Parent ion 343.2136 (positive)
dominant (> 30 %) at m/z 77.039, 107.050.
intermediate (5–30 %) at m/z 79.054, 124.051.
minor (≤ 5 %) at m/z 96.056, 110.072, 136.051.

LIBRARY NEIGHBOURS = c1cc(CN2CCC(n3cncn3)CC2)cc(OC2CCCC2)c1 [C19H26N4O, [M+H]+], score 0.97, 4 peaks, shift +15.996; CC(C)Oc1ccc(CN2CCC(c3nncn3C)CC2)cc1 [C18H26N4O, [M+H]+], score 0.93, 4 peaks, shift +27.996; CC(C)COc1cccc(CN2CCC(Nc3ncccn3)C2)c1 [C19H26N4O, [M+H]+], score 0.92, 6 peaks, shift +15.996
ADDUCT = [M+H]+
FORMULA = C19H26N4O2
RDBE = 9
SMILES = Cc1cc(NC(=O)N(Cc2cccc(O)c2)C2CC2)n(C(C)(C)C)n1
NAME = 3-(1-tert-butyl-3-methyl-1H-pyrazol-5-yl)-1-cyclopropyl-1-[(3-hydroxyphenyl)methyl]urea
INSTRUMENT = Bruker timsTOF Pro 2
COLLISION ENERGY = 60 eV
CCS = 187.1
